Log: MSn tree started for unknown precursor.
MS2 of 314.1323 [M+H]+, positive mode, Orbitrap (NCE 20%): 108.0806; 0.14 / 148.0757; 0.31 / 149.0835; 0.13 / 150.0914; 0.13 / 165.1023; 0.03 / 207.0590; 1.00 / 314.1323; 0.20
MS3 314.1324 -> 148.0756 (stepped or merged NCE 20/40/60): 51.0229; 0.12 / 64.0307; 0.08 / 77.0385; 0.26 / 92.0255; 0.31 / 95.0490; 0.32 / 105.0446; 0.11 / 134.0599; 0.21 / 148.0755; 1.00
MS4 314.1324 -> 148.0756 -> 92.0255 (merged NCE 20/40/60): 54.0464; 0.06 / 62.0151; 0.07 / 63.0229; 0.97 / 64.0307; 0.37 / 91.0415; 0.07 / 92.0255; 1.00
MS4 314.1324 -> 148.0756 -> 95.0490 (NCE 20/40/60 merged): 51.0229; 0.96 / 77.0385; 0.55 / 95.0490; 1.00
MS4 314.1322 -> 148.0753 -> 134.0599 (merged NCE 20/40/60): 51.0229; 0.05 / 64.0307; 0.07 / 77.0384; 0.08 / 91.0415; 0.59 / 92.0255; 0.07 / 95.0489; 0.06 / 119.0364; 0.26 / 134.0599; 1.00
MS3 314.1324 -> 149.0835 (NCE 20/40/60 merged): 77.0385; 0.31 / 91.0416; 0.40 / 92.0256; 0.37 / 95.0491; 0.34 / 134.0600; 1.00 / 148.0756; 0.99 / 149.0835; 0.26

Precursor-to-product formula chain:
C17H20N3OS+ -(C8H10N2S)-> C9H10NO+ -(C3H6N)-> C6H4O+
C17H20N3OS+ -(C8H10N2S)-> C9H10NO+ -(C3H3N)-> C6H7O+
C17H20N3OS+ -(C8H10N2S)-> C9H10NO+ -(CH2)-> C8H8NO+
C17H20N3OS+ -(C8H9N2S)-> C9H11NO+
Give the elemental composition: C17H19N3OS. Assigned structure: COc1ccc(C(C)=NNC(=S)Nc2cccc(C)c2)cc1.
